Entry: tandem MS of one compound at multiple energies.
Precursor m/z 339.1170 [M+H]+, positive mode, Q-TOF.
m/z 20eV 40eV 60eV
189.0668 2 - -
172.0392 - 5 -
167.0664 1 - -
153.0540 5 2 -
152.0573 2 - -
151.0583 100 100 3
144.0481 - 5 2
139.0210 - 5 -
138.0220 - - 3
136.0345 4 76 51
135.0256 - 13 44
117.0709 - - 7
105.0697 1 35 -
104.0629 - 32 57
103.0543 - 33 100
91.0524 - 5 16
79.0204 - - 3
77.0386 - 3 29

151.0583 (C9H11S+) rules the low-energy spectrum, and 103.0543 (C8H7+) rules the high-energy one.
Fragments: 151.0583 C9H11S+, 136.0345 C8H8S+, 135.0256 C8H7S+, 105.0697 C8H9+, 104.0629 C8H8+, 103.0543 C8H7+, 77.0386 C6H5+
Formula: C19H18N2O2S
Name: N-[2-(methylsulfanyl)-1-phenylethyl]-1-oxo-1,2-dihydroisoquinoline-3-carboxamide
Smiles: CSCC(NC(=O)c1cc2ccccc2c(=O)[nH]1)c1ccccc1
